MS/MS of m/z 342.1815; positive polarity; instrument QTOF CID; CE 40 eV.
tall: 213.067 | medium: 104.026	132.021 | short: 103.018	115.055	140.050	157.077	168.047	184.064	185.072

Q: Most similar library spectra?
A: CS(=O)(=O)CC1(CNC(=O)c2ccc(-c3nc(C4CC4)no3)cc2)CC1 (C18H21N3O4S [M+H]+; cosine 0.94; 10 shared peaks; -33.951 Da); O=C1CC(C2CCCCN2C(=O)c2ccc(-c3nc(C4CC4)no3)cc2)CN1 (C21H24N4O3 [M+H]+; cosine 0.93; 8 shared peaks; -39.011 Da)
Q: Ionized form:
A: [M+H]+
Q: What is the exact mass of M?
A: 341.1739
Q: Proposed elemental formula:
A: C19H23N3O3
Q: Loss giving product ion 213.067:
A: C7H15NO
Q: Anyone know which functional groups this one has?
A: amide, alcohol, benzene ring, pyrrolidine
Q: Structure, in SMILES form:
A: CC(C)(O)C1CCCN1C(=O)c1ccc(-c2nc(C3CC3)no2)cc1
